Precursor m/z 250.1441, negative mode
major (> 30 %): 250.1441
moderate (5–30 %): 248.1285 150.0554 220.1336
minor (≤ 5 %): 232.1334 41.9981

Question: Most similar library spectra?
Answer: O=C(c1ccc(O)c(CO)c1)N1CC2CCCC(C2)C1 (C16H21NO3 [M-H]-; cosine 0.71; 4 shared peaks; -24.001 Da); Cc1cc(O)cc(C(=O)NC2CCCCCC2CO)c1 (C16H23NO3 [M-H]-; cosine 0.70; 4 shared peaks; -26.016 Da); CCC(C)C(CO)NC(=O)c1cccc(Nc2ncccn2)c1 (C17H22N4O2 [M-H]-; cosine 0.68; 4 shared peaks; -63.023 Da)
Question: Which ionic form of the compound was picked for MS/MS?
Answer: [M-H]-
Question: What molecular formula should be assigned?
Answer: C14H21NO3
Question: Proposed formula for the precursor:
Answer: C14H20NO3-
Question: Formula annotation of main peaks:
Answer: 232.1334 C14H18NO2-, 220.1336 C13H18NO2-, 150.0554 C8H8NO2-
Question: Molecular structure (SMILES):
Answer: O(C)c1cccc(C(=O)NC(CO)CC(C)C)c1
Question: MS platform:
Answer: Orbitrap ID-X
Question: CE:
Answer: 20% (normalized)
